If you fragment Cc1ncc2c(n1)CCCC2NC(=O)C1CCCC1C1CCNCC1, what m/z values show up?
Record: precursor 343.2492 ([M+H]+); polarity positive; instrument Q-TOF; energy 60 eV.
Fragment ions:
weak (up to 5%): m/z 80.0500 [C5H6N+]	93.0707 [C7H9+]	108.0814 [C7H10N+]	118.0659 [C8H8N+]
medium (5 to 30%): m/z 77.0390 [C6H5+]	82.0659 [C5H8N+]	91.0549 [C7H7+]	120.0813 [C8H10N+]	132.0691 [C8H8N2+]	145.0770 [C9H9N2+]	162.1286 [C11H16N+]	180.1388 [C11H18NO+]
strong (over 30%): m/z 79.0548 [C6H7+]	106.0660 [C7H8N+]	147.0926 [C9H11N2+]
CCS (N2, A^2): 183.6
